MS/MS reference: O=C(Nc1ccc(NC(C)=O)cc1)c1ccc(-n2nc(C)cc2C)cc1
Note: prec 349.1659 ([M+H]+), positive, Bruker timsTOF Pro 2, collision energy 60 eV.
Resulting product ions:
77.038 [12]
103.054 [48]
107.061 [61]
117.057 [16]
127.055 [11]
128.062 [16]
130.066 [100]
132.069 [23]
144.081 [20]
155.061 [12]
156.068 [24]
169.077 [10]
170.084 [18]
171.092 [54]
172.099 [32]
199.087 [60]
Collision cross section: 178.2
